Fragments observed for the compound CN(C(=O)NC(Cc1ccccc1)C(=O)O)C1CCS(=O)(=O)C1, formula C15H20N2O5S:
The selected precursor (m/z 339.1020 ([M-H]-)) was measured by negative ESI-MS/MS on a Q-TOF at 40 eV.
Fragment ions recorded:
s [>30%]:
103.0555, 147.0451, 164.0715
m [5-30%]:
91.0553, 190.0511
w [<5%]:
72.0091, 112.0279
Ion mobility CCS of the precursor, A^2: 179.8
